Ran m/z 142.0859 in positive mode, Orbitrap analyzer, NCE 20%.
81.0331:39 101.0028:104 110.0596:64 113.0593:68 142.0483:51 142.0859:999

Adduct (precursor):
[M+H]+
Mass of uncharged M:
141.0790
Candidate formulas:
C7H11NO2 (-2.5 ppm)
What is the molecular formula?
C7H11NO2
Fragmentation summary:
113.0593 C6H9O2+; 110.0596 C6H8NO+; 81.0331 C5H5O+
Losses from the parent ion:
CH4O (methanol) to 110.0596
Functional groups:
ester; methoxy; secondary amine
Record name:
Guvacoline
SMILES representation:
C1NCCC=C1C(=O)OC
